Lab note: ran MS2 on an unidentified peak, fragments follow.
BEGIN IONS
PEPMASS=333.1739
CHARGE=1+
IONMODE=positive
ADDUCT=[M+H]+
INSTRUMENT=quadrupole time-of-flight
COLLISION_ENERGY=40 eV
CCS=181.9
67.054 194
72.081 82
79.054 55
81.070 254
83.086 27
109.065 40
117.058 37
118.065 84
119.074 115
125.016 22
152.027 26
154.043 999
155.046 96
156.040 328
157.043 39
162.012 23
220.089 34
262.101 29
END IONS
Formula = C19H25ClN2O
Smiles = O=C(CC1C=CCC1)NCC(c1cccc(Cl)c1)N1CCCC1
